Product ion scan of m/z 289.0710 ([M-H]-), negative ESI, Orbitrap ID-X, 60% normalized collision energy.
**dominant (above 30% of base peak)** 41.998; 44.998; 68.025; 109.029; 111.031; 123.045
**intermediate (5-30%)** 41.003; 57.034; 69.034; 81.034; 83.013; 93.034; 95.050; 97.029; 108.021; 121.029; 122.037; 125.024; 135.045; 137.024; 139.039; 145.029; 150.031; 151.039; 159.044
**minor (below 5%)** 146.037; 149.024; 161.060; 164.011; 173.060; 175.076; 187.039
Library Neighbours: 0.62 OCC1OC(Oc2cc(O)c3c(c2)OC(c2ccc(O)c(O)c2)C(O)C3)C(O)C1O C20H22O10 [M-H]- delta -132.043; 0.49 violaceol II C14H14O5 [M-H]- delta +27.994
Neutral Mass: 290.0790
Candidate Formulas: C9H15FN6S2 (-0.3 ppm), C10H14F4O5 (+1.9 ppm), C15H14O6 (-2.6 ppm), C6H16F2N6OS2 (-4.2 ppm); 23 CHNOPSFCl formulas within 5 ppm
Formula: C15H14O6
Fragments: 123.045 C7H7O2-, 109.029 C6H5O2-, 57.034 C3H5O-
Rdbe: 9
Class: Flavonoids / Flavans
Smiles: c12cc(O)cc(O)c1CC(O)C(c1ccc(O)c(O)c1)O2
Name: (+)-catechin
